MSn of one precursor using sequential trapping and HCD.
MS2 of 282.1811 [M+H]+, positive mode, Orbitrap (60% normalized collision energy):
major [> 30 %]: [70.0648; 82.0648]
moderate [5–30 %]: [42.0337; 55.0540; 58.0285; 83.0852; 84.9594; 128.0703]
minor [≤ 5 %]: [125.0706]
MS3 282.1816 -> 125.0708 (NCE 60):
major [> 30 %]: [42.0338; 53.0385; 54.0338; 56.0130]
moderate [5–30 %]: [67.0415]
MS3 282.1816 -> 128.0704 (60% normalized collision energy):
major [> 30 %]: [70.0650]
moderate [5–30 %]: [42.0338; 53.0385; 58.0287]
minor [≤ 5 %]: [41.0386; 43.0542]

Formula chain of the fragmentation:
C14H24N3O3+ -(C8H15NO2)-> C6H9N2O+
C14H24N3O3+ -(C8H14N2O)-> C6H10NO2+
Q: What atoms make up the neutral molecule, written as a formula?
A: C14H23N3O3
Q: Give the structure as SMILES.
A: O=C1COC2(CCN(C(=O)NC3CCCCC3)CC2)N1
